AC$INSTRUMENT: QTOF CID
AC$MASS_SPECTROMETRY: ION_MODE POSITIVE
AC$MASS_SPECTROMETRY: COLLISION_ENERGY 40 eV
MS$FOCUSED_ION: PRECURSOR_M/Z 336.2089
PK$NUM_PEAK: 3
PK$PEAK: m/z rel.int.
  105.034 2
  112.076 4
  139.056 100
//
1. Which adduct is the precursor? [M+H]+
2. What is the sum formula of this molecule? C18H26FN3O2
3. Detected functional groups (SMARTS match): amide, methoxy, primary amine, tertiary amine, benzene ring, piperazine, aryl fluoride
4. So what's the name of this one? 3-{4-[(3-fluoro-4-methoxyphenyl)methyl]piperazine-1-carbonyl}cyclopentan-1-amine
5. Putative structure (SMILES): c1(F)cc(CN2CCN(C(=O)C3CCC(N)C3)CC2)ccc1OC
